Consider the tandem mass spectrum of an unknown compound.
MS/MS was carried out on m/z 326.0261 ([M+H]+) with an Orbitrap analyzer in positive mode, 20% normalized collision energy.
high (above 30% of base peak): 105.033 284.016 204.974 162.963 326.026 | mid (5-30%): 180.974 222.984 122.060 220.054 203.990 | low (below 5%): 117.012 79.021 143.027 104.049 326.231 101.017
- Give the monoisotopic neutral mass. 325.0191
- What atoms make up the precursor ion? C12H12N3O4S2+
- Label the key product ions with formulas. 284.016 C10H10N3O3S2+; 204.974 C5H5N2O3S2+; 105.033 C7H5O+
- Annotation, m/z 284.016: C10H10N3O3S2+
- Which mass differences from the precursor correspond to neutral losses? C2H2O (ketene) to 284.016
- Diagnostic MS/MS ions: 105.033 = benzoyl
- MolecularFormula: C12H11N3O4S2
- How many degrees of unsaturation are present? 9
- What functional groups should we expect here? amide; sulfonamide; benzene ring; thiazole
- Structure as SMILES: CC(=O)Nc1ncc(S(=O)(=O)NC(=O)c2ccccc2)s1
